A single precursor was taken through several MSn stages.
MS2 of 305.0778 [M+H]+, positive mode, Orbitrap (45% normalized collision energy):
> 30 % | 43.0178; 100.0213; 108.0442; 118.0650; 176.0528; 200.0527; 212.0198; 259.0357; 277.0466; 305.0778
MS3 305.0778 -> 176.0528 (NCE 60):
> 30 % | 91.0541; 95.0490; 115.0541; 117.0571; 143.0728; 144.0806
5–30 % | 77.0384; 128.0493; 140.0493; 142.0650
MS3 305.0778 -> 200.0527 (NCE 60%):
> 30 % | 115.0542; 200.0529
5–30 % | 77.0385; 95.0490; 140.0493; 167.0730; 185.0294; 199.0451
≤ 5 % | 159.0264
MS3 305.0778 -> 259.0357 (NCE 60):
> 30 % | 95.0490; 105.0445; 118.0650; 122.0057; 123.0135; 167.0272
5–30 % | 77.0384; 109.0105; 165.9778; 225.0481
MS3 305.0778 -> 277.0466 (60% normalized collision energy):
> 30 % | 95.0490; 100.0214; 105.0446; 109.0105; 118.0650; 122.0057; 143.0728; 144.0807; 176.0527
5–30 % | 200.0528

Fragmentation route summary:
C15H17N2OS2+ -(C2H6O)-> C13H11N2S2+
C15H17N2OS2+ -(C2H4)-> C13H13N2OS2+
Proposed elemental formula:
C15H16N2OS2
Translate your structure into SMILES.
O=C(C)c1c(SCC)nc(=S)n(-c2ccccc2)c1C
